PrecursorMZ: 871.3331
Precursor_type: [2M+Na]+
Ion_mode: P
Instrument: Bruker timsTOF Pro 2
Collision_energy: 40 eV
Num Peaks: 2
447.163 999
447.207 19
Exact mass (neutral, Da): 424.1722. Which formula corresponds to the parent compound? C20H23F3N4O3. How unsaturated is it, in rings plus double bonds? 10.
